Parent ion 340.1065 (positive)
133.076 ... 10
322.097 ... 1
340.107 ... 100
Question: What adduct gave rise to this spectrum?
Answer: [M+H]+
Question: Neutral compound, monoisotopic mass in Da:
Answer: 339.0995
Question: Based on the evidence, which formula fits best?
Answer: C16H13F4N3O
Question: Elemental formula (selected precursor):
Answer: C16H14F4N3O+
Question: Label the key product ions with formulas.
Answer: 133.076 C8H9N2+
Question: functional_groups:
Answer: amide, benzene ring, pyrimidine, trifluoromethyl, aryl fluoride
Question: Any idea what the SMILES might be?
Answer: Cc1cc(C(=O)Nc2cccc(C(F)(F)F)c2F)nc(C2CC2)n1
Question: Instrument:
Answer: Orbitrap ID-X
Question: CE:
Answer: 20% (normalized)
